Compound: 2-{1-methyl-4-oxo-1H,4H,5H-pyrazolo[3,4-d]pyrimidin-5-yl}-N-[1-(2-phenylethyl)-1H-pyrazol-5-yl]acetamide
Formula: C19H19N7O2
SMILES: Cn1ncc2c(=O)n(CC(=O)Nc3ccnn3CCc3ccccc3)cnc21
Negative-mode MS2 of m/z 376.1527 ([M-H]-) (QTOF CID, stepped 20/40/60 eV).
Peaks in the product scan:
strong (>30%): 376.153 149.047 163.063 272.090
medium (5-30%): 108.021
weak (<5%): 79.030 134.023 148.039 106.042
